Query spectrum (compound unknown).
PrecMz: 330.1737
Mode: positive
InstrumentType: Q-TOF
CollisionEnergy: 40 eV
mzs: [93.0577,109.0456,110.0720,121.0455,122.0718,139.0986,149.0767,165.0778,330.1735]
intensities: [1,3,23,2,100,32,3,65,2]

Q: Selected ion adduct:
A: [M+H]+
Q: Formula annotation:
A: C17H20FN5O
Q: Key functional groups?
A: urea, benzene ring, aryl fluoride
Q: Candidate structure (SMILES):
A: O=C(NCc1nnc2n1CCC2)NCC1(c2cccc(F)c2)CC1
